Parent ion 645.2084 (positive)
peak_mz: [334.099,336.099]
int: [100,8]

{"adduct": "[2M+Na]+", "formula": "C17H17N3OS", "fragments": "334.099 C17H17N3NaOS+", "instrument": "Bruker timsTOF Pro 2", "collision_energy": "stepped 20/40/60 eV", "ccs": "239.1"}
